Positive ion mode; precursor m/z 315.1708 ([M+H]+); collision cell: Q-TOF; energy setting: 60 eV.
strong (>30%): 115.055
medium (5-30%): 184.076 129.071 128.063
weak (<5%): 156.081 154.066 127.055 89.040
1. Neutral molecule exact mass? 314.1630
2. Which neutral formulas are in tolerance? C18H22N2O3 (+1.5 ppm), C10H26N4O5S (+3.6 ppm), C16H27O4P (-3.7 ppm), C18H25ClF2 (+7.1 ppm); 35 CHNOPSFCl formulas within 10 ppm
3. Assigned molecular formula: C18H22N2O3
4. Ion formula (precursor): C18H23N2O3+
5. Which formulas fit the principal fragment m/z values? 184.076 C12H10NO+
6. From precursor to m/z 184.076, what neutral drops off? C6H13NO2
7. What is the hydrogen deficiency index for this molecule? 9
8. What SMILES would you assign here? OCC1CC(OC)CN1C(=O)c1ccc(-c2ccccc2)n1C
